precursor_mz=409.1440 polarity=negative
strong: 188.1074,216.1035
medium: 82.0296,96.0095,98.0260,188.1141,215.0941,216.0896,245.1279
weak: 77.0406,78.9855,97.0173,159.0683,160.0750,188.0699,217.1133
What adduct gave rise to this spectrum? [M+HCOO]-. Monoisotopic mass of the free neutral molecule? 364.1457. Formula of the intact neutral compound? C18H24N2O4S. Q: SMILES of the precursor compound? C1(=O)CC(C(=O)NC(CC)c2ccccc2)CN1C1CCS(=O)(=O)C1. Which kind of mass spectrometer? Bruker timsTOF Pro 2. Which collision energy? 60 eV. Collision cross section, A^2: 195.9.
